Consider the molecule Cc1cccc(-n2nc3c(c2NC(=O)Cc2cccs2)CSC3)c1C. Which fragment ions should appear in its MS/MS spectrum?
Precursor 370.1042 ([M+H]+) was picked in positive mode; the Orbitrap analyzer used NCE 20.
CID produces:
S (>30%)	370.1035 [C19H20N3OS2+]
M (5-30%)	272.0853 [C14H14N3OS+]
W (<5%)	173.1073, 246.1059 [C13H16N3S+]
